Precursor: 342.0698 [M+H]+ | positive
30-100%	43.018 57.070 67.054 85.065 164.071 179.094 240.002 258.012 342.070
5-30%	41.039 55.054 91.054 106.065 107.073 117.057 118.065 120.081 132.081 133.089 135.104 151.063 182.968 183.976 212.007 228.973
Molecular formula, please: C15H20BrNO3
Present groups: carboxylic acid, aniline nitrogen, benzene ring, aryl bromide
Propose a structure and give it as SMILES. CCN(c1cc(Br)cc(C(=O)O)c1C)C1CCOCC1
MS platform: Orbitrap ID-X, MSn scans merged into one pseudo-MS2
Collision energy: stepped or merged NCE 20/30/40/60
